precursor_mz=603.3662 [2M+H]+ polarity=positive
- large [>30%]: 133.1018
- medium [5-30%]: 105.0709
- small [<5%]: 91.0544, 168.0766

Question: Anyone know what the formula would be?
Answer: C17H23N3O2
Question: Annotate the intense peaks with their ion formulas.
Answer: 133.1018 C10H13+; 105.0709 C8H9+; 91.0544 C7H7+
Question: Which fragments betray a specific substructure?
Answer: 91.0544 = benzyl/tropylium
Question: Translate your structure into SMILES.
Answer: CCCc1cccc(CN2CCN3C(=O)C(=O)NCC3C2)c1
Question: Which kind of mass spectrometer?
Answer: Bruker timsTOF Pro 2
Question: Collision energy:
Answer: 60 eV
Question: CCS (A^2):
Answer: 258.6
